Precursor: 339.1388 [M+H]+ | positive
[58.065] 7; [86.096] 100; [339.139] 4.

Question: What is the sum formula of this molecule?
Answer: C17H18N6S
Question: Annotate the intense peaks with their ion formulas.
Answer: 86.096 C5H12N+, 58.065 C3H8N+
Question: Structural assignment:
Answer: CCN(CC)Cc1nnc2sc(-c3ccc4ccccc4n3)nn12
Question: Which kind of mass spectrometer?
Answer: Orbitrap ID-X, MSn scans merged into one pseudo-MS2
Question: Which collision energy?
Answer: NCE 20/30/40/60 merged
